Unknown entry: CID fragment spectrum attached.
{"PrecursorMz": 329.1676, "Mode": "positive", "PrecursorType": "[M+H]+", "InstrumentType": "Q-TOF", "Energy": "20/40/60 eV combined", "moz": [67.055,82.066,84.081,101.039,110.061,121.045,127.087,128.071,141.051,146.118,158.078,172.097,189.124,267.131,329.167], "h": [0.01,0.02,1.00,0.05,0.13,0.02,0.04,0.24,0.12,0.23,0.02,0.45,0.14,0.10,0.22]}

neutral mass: 328.1598
precursor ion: C16H23F2N2O3+
fragments: 267.131 C14H17F2N2O+, 189.124 C8H17N2O3+, 172.097 C8H14NO3+, 146.118 C7H16NO2+, 141.051 C8H7F2+, 128.071 C6H10NO2+, 110.061 C6H8NO+, 84.081 C5H10N+
diagnostic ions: 84.081 = tetrahydropyridinium (piperidine type)
formula: C16H22F2N2O3
rdbe: 6
groups: alcohol; urea; benzene ring; piperidine; aryl fluoride
smiles: CC(NC(=O)N1CCCC(OCCO)C1)c1cccc(F)c1F
